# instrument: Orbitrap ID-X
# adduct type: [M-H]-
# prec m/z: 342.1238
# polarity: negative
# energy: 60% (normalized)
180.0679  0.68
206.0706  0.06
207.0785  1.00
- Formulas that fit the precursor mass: C11H23FN3O6P (+0.7 ppm), C10H19F2N5O6 (+2.1 ppm), C21H17N3O2 (-2.9 ppm), C14H22FN5S2 (+2.9 ppm); 30 CHNOPSFCl formulas within 5 ppm
- Proposed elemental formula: C21H17N3O2
- Elucidated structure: c1cc(NCc2ccc3c(c2)OCO3)cc(-c2nc3ccccc3[nH]2)c1
